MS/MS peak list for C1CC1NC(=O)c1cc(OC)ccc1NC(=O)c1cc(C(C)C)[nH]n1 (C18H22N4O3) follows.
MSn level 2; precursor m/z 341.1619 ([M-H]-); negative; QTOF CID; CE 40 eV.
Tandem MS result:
m=161.0354 h=100 = C8H5N2O2-
m=216.0536 h=96 = C11H8N2O3-
m=190.0746 h=85 = C10H10N2O2-
m=293.1036 h=58 = C16H13N4O2-
m=308.1270 h=43 = C17H16N4O2-
m=109.0769 h=30 = C6H9N2-
m=268.0963 h=28
m=265.0726 h=24 = C14H9N4O2-
m=243.1010 h=24
m=107.0374 h=20
m=283.1219 h=19 = C15H15N4O2-
m=307.1203 h=15 = C17H15N4O2-
m=192.1137 h=13
m=298.1202 h=12 = C16H16N3O3-
m=326.1379 h=12 = C17H18N4O3-
m=189.0664 h=12 = C10H9N2O2-
CCS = 187.5
